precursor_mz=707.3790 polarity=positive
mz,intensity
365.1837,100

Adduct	[2M+Na]+
Formula	C20H26N2O3
Fragments	365.1837 C20H26N2NaO3+
Instrument	Bruker timsTOF Pro 2
Collision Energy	40 eV
Ccs	285.5
